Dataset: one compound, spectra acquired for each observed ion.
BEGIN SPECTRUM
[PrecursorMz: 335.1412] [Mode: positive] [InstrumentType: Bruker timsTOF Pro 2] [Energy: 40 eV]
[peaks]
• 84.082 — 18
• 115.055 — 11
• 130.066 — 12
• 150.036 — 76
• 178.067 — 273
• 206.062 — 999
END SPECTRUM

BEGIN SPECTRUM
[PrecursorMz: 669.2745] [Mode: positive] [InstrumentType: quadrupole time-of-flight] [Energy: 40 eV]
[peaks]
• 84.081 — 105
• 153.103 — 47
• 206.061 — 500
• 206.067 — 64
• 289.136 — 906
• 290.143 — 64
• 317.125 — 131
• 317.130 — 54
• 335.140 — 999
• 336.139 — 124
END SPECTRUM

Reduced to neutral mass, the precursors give 334.1339 from 335.1412 as [M+H]+, 334.1336 from 669.2745 as [2M+H]+.
Write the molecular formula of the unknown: C17H19FN2O4. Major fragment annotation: from the [M+H]+ precursor, 206.062 C11H9FNO2+; 178.067 C10H9FNO+; 150.036 C8H5FNO+. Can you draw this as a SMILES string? O=C(O)C1CCCCN1C(=O)c1cc(N2CCCC2=O)ccc1F.
